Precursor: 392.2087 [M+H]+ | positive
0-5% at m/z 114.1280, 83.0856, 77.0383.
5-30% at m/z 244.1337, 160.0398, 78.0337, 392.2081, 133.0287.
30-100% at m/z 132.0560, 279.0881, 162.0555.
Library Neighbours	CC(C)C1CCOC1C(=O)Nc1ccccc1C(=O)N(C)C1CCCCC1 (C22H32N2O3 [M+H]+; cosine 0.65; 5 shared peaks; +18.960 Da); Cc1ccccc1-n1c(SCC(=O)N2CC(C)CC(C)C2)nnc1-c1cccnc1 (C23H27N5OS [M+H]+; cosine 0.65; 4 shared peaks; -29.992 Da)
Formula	C22H25N5O2
Fragments	279.0881 C15H11N4O2+, 162.0555 C9H8NO2+, 132.0560 C7H6N3+
Smiles	CN(C(=O)c1ccccc1C(=O)NCc1nnc2ccccn12)C1CCCCC1
Instrument	Bruker timsTOF Pro 2
Collision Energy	20/40/60 eV combined
Ccs	193.8
